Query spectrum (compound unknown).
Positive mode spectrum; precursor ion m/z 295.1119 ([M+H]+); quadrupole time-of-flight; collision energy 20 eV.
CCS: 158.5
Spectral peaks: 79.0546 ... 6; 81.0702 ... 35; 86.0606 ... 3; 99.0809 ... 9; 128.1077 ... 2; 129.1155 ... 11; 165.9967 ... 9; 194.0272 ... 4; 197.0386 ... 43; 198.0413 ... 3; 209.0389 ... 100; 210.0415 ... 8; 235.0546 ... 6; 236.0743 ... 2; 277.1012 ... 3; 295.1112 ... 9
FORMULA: C14H18N2O3S
NAME: 2-cyano-N-methyl-N-[(oxan-2-yl)methyl]benzene-1-sulfonamide
SMILES: CN(CC1CCCCO1)S(=O)(=O)c1ccccc1C#N
